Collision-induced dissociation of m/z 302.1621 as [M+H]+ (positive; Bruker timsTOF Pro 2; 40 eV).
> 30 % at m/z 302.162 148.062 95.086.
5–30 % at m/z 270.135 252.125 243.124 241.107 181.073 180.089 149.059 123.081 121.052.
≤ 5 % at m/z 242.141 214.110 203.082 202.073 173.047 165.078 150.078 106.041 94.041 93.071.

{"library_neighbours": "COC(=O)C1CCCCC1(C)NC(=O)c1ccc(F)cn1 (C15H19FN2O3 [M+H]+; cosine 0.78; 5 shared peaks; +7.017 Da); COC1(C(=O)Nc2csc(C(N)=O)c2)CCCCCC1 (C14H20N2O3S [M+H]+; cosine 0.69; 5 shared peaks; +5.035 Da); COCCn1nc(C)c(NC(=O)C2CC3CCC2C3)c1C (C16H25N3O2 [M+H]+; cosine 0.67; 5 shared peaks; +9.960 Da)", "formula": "C15H19N5O2", "precursor_ion": "C15H20N5O2+", "fragments": "270.135 C14H16N5O+, 252.125 C14H14N5+, 241.107 C13H13N4O+, 148.062 C6H6N5+, 95.086 C7H11+", "groups": "methoxy; pyrimidine", "smiles": "COCc1ncc(-c2noc(C3CC4CCC3C4)n2)c(N)n1", "name": "5-(5-{bicyclo[2.2.1]heptan-2-yl}-1,2,4-oxadiazol-3-yl)-2-(methoxymethyl)pyrimidin-4-amine"}
